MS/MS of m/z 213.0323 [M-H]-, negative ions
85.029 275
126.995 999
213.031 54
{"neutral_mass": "214.0397", "formula": "C10H11ClO3", "fragments": "126.995 C6H4ClO-, 85.029 C4H5O2-", "class": "Phenoxyacetic acid derivatives", "smiles": "CC(C)(Oc1ccc(Cl)cc1)C(=O)O", "name": "clofibric acid", "instrument": "Orbitrap ID-X", "collision_energy": "NCE 15"}
